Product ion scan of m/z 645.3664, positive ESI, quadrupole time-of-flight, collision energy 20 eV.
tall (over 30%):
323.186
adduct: [2M+H]+
neutral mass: 322.1794
formula: C19H22N4O
